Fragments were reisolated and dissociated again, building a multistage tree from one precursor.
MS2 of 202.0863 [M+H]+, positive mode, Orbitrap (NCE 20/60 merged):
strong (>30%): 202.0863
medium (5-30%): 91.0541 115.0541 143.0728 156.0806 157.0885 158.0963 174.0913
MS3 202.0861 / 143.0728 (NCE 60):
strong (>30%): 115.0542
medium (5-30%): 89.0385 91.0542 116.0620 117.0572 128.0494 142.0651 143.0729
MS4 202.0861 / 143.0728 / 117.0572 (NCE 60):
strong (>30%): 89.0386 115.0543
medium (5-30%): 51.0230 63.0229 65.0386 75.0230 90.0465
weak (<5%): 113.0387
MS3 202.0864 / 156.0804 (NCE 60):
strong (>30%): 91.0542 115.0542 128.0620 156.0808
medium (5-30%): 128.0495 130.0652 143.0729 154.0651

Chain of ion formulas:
C12H12NO2+, minus C2H3O2 gives C10H9N+, minus C2H2 gives C8H7N+
C12H12NO2+, minus CH2O2 gives C11H10N+
Formula	C12H11NO2
Smiles	c1(C)c(C)nc2ccccc2c1C(=O)O
